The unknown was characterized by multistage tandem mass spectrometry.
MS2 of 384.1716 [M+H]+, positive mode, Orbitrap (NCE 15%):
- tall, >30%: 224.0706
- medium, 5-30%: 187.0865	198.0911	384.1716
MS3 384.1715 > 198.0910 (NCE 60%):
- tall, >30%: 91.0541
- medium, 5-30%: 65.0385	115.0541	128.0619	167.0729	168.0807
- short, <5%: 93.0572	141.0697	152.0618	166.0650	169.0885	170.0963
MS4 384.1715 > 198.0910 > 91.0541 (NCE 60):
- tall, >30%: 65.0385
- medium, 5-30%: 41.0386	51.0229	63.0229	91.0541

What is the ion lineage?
C24H22N3O2+ -(C11H10N2O)-> C13H12NO+ -(C6H5NO)-> C7H7+
{"formula": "C24H21N3O2", "class": "Indoles", "smiles": "O=C(NCCc1c[nH]c2ccccc12)c1cc2occc2n1Cc1ccccc1"}
